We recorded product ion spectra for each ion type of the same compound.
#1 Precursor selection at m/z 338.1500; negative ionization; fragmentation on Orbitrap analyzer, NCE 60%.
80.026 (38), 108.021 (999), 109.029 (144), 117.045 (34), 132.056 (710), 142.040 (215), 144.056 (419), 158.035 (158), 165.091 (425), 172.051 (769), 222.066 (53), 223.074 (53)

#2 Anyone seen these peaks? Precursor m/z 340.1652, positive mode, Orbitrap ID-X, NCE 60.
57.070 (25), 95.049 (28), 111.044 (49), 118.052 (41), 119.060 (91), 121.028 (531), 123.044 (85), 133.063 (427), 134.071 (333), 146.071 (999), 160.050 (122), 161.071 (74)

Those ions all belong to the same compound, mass 339.1573 from 338.1500 as [M-H]-, 339.1579 from 340.1652 as [M+H]+.
Formula	C19H21N3O3
Fragments	from the [M+H]+ precursor, 160.050 C8H6N3O+, 146.071 C8H8N3+, 134.071 C7H8N3+, 133.063 C7H7N3+, 121.028 C7H5O2+
Smiles	CCCCOc1cccc(OCC(=O)Nc2nc3ccccc3[nH]2)c1
